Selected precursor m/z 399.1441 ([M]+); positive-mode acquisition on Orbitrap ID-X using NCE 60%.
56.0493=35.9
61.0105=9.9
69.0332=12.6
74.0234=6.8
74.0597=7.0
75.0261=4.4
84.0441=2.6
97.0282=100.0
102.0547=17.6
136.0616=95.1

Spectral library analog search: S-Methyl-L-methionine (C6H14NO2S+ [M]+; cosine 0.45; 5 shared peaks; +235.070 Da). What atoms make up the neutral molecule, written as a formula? C15H23N6O5S+. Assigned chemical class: Nucleosides, nucleotides, and analogues > 5-deoxyribonucleosides > 5-deoxy-5-thionucleosides. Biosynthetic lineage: Carbohydrates; Nucleosides; Purine nucleos(t)ides. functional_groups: carboxylic acid, alcohol, primary amine, imidazole, pyrimidine. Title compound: S-adenosyl-L-methionine. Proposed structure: C[S+](CCC(N)C(=O)O)CC1OC(n2cnc3c(N)ncnc32)C(O)C1O. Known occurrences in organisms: Homo sapiens, Arabidopsis thaliana.
